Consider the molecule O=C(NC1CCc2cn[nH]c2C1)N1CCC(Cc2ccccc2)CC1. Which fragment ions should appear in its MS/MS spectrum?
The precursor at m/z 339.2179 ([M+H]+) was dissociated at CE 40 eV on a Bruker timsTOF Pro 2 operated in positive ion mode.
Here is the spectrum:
91.055/0.12|94.066/0.03|117.071/0.07|121.077/0.61|131.086/0.04|176.144/1.00|202.123/0.02|219.151/0.03
